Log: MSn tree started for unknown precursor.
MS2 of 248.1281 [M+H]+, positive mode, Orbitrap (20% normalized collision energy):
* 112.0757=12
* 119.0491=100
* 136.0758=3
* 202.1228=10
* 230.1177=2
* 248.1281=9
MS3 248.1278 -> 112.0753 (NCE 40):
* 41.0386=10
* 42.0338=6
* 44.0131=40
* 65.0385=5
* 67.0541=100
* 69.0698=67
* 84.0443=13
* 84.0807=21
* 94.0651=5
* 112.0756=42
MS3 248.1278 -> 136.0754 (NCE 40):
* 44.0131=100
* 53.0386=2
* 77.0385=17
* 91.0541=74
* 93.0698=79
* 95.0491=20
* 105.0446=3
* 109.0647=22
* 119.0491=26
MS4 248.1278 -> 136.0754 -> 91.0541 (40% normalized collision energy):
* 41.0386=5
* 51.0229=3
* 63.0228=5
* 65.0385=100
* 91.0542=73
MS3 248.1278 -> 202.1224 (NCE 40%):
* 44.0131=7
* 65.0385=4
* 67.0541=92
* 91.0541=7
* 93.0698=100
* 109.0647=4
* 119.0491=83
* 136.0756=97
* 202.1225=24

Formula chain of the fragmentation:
C14H18NO3+ -(C8H8O2)-> C6H10NO+
C14H18NO3+ -(C6H8O2)-> C8H10NO+ -(CH3NO)-> C7H7+
C14H18NO3+ -(CH2O2)-> C13H16NO+
formula	C14H17NO3
smiles	Cc1cccc(C(=O)NC2CCC(C(=O)O)C2)c1
